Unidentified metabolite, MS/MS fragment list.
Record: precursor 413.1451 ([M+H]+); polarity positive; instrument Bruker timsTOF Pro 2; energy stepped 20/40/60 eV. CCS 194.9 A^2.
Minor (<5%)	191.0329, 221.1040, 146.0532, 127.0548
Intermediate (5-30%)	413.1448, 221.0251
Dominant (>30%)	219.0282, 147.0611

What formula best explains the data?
C21H21FN4O2S
Identify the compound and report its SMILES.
c1cc(-c2sc(C(=O)N3CCN(c4nccc(OC)n4)CC3)cc2C)ccc1F
